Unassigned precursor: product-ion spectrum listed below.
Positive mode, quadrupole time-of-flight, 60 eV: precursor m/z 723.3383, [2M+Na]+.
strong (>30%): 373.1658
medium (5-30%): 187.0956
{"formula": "C20H22N4O2", "name": "1-(3-methoxynaphthalene-2-carbonyl)-3-(4-methyl-4H-1,2,4-triazol-3-yl)piperidine", "smiles": "COc1cc2ccccc2cc1C(=O)N1CCCC(c2nncn2C)C1"}
